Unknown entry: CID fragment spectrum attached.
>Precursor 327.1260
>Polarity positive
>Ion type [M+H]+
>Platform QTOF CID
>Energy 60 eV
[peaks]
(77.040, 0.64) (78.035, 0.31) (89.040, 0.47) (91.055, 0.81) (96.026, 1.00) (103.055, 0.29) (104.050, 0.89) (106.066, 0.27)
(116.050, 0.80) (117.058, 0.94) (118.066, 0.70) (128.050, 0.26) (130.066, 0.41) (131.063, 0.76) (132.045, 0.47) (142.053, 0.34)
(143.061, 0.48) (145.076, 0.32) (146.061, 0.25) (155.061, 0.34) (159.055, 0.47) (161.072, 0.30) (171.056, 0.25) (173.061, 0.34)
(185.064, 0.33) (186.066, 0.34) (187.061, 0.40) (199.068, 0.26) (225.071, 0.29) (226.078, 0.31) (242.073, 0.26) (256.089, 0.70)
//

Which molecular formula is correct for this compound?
C17H15FN4O2
What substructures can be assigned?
amide; pyridine; aryl fluoride
Name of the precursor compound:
6-cyclopropyl-N-(3-fluoropyridin-2-yl)-N,3-dimethyl-[1,2]oxazolo[5,4-b]pyridine-4-carboxamide
Suggested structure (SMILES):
Cc1noc2nc(C3CC3)cc(C(=O)N(C)c3ncccc3F)c12
